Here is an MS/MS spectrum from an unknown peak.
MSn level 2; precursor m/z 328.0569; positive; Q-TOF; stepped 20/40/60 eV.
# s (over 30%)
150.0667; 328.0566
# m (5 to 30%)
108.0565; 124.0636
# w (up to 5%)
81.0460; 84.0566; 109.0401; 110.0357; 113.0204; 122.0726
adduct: [M+H]+
formula: C13H11F2N3O3S
smiles: Cc1cc(=O)n2c(n1)N(S(=O)(=O)c1cc(F)cc(F)c1)CC2
